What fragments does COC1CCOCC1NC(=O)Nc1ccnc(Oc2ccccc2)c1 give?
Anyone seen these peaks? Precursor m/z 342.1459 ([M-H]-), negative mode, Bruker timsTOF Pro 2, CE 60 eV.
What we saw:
144.045 100%
93.035 61% = C6H5O-
143.061 36%
142.066 21% = C10H8N-
92.052 19% = C6H6N-
116.050 18%
185.074 5% = C11H9N2O-
118.066 4%
141.046 4%
66.035 4% = C4H4N-
117.033 4%
109.041 3% = C5H5N2O-
92.015 2% = C5H2NO-
Ion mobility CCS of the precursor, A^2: 200.6
